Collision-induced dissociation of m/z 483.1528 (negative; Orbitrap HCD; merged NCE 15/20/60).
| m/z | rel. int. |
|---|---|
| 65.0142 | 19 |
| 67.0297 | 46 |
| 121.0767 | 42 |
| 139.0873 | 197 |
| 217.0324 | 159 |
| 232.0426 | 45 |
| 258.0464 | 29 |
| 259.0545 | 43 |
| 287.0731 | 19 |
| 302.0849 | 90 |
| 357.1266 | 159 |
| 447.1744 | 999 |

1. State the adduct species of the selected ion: [M+Cl]-
2. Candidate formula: C21H23F3N6O2
3. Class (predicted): Purines and purine derivatives
4. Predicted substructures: alcohol, aniline nitrogen, benzene ring, imidazole, pyrimidine, aryl fluoride
5. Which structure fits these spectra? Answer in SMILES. OC1CCC(Nc2ncc3nc(Nc4c(F)cc(F)cc4F)n(C4CCOC4)c3n2)CC1
6. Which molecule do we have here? Tanzisertib
